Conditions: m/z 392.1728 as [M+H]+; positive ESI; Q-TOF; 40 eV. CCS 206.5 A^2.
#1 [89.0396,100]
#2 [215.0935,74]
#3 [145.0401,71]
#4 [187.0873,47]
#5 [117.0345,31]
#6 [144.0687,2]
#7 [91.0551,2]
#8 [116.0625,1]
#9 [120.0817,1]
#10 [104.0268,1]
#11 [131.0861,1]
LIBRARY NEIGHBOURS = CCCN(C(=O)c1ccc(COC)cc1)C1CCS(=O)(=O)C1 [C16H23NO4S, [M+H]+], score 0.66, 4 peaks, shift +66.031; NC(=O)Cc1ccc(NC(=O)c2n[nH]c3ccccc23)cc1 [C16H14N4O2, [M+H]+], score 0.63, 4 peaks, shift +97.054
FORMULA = C21H21N5O3
NAME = propan-2-yl 3-{2-[2-(2,3-dihydro-1H-indol-1-yl)-2-oxoethyl]-2H-1,2,3,4-tetrazol-5-yl}benzoate
SMILES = CC(C)OC(=O)c1cccc(-c2nnn(CC(=O)N3CCc4ccccc43)n2)c1
